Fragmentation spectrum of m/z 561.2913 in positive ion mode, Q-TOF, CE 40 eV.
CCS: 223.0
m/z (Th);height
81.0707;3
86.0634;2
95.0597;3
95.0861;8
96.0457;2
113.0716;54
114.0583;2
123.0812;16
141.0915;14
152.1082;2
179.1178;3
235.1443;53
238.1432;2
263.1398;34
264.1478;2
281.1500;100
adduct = [2M+H]+
neutral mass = 280.1423
formula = C14H20N2O4
fragments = 281.1500 C14H21N2O4+, 235.1443 C13H19N2O2+, 113.0716 C5H9N2O+
rdbe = 6
smiles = Cc1noc(C)c1NC(=O)CC1CCC(C(=O)O)CC1
